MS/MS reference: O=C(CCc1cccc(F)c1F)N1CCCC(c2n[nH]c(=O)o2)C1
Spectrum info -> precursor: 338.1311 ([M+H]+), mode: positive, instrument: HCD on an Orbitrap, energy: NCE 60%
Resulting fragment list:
ions = [(170.0925, 22), (141.0654, 19), (141.0510, 100), (129.0446, 10), (126.1025, 44), (121.0447, 20), (91.0541, 15), (84.0806, 24)]
